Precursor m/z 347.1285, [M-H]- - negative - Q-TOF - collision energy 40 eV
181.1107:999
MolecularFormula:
C17H21ClN4O2
SMILES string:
Cc1nnc(C2OCCC2CNC(=O)Cc2cccc(C)c2Cl)[nH]1
